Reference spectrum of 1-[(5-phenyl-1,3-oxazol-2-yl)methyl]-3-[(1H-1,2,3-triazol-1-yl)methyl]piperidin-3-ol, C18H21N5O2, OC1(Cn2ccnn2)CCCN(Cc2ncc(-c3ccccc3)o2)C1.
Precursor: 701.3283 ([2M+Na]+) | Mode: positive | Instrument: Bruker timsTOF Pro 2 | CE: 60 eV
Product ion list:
{362.1586, 1.00}(C18H21N5NaO2+)  {249.1008, 0.18}(C14H14N2NaO+)  {209.0688, 0.07}(C11H10N2NaO+)  {136.0734, 0.03}(C6H11NNaO+)
